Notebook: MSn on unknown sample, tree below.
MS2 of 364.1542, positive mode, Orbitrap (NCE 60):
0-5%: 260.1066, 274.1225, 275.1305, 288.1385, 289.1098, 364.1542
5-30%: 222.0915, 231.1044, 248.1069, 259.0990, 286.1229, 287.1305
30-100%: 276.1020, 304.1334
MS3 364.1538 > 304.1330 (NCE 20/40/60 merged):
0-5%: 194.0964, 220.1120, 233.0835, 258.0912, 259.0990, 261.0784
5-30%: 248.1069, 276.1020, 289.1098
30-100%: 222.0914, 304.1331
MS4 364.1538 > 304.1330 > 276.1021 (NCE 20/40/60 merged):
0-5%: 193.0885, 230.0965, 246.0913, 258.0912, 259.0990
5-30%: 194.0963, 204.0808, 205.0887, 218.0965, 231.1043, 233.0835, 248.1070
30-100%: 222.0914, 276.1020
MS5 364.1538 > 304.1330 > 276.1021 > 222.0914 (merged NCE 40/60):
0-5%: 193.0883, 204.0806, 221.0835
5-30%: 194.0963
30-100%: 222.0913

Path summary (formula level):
C22H22NO4+ -(C2H4O2)-> C20H18NO2+ -(C2H4)-> C18H14NO2+ -(C3H2O)-> C15H12NO+
- Precursor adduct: [M+H]+
- Write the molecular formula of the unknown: C22H21NO4
- Can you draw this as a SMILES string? COC(=O)C(O)c1c(C)nc2ccccc2c1-c1ccc2c(c1)CCCO2
